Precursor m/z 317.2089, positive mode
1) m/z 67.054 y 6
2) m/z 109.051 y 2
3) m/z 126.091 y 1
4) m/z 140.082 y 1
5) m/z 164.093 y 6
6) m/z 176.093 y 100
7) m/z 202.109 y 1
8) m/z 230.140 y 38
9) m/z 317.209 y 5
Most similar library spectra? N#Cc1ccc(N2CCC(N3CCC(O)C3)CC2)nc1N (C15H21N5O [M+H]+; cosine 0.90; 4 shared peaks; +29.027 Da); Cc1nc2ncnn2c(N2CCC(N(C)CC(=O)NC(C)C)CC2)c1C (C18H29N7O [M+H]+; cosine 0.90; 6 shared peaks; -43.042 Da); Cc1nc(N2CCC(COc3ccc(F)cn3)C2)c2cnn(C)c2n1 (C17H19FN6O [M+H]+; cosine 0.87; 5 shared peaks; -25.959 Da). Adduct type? [M+H]+. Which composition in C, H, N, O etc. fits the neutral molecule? C16H24N6O. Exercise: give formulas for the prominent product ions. 230.140 C12H16N5+; 176.093 C8H10N5+; 164.093 C7H10N5+; 67.054 C5H7+. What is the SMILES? c1(C)c(C)nc2ncnn2c1N1CCC(N2CCC(O)C2)CC1. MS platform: Orbitrap ID-X. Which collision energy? 45% (normalized).
